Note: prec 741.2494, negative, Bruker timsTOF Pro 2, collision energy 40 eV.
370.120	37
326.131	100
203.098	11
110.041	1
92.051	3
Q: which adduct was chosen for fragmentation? [2M-H]-. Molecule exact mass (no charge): 371.1281. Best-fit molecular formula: C19H18FN3O4. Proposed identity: 5-({[1-(4-fluorophenyl)-5-(propan-2-yl)-1H-pyrazol-4-yl]formamido}methyl)furan-2-carboxylic acid. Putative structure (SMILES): CC(C)c1c(C(=O)NCc2ccc(C(=O)O)o2)cnn1-c1ccc(F)cc1.
